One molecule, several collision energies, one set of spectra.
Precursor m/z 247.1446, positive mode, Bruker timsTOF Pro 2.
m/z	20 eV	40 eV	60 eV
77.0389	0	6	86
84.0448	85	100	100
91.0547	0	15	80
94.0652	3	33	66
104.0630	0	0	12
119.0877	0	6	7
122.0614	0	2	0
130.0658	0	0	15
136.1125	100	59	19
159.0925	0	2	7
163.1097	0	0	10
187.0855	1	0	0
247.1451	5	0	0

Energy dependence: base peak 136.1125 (C9H14N+) at low CE -> 84.0448 (C4H6NO+) at high CE.
Name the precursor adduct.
[M+H]+
Give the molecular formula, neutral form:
C14H18N2O2
Suggested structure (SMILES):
CC(C)c1cccc(NC(=O)C2CCC(=O)N2)c1
